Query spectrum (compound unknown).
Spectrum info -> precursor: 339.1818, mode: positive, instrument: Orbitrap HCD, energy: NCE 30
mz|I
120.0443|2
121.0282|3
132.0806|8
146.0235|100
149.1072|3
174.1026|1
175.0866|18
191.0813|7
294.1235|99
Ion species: [M+H]+. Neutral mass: 338.1743. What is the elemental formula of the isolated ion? C19H23N4O2+. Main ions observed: 294.1235 C17H16N3O2+; 175.0866 C10H11N2O+; 146.0235 C8H4NO2+. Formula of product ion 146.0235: C8H4NO2+. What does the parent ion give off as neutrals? C2H7N (dimethylamine or ethylamine) to 294.1235. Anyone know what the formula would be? C19H22N4O2. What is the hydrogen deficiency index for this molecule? 11. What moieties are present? amide, urea, benzene ring, pyridine, pyrrolidine. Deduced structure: CCNC(=O)c1ccc(NC(=O)N2CCCC2c2cccnc2)cc1.
